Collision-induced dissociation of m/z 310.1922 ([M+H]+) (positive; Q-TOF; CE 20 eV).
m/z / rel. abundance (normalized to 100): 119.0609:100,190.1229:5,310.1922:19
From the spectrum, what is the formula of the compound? C19H23N3O. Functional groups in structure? alcohol; tertiary amine; nitrile; benzene ring; pyrrolidine. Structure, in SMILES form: Cn1cc(CN2CCCC2(CO)Cc2ccccc2)cc1C#N.
